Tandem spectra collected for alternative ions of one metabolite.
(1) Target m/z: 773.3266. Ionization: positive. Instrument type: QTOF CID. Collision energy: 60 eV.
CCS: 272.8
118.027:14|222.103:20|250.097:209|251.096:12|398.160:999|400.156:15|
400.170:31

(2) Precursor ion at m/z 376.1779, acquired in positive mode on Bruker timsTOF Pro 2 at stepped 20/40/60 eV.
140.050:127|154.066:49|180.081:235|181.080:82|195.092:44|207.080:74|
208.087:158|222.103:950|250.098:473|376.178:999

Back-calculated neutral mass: 375.1687 from 773.3266 as [2M+Na]+; 375.1706 from 376.1779 as [M+H]+.
Best-fit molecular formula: C21H21N5O2. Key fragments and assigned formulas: from the [2M+Na]+ precursor, 398.160 C21H21N5NaO2+; 250.097 C15H12N3O+. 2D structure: Cc1cc(CN(C)C(=O)c2cc(-c3ccccc3)nc3c2c(C)nn3C)no1.
